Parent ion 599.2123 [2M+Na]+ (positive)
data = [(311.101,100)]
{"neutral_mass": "288.1110", "formula": "C15H16N2O4", "instrument": "Bruker timsTOF Pro 2", "collision_energy": "20 eV", "ccs": "225.7"}
